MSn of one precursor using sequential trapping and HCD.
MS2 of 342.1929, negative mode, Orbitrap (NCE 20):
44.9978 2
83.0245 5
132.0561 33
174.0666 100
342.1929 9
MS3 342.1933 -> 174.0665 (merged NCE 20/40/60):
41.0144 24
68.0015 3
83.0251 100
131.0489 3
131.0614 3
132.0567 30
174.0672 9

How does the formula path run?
C18H24N5O2- -(C9H16N2O)-> C9H8N3O-
Q: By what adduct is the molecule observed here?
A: [M-H]-
Q: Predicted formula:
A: C18H25N5O2
Q: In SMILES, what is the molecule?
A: Cc1nc(-c2cccc(NC(=O)NCCC3CCN(C)CC3)c2)no1
